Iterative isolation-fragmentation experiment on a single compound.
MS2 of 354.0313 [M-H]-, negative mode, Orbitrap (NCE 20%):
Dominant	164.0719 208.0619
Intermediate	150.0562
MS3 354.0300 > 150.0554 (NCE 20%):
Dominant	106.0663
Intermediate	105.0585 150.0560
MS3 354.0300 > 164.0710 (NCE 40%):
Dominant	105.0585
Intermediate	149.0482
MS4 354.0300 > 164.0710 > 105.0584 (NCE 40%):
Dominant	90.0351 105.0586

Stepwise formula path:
C16H14Cl2NO4- -(C8H6Cl2O2)-> C8H8NO2-
C16H14Cl2NO4- -(C7H4Cl2O2)-> C9H10NO2- -(C2H3O2)-> C7H7N-
Formula: C16H15Cl2NO4
Smiles: COC(=O)C1=C(C)NC(C)=C(C(=O)O)C1c1cccc(Cl)c1Cl
